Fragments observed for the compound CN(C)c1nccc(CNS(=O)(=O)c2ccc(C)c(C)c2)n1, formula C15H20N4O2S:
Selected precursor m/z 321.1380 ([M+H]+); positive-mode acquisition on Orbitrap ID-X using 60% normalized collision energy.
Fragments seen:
81.0445, 243 | 105.0697, 216
123.0797, 91 | 133.0758, 98
135.0789, 145 | 137.0820, 344
151.0977, 316 | 152.1055, 999
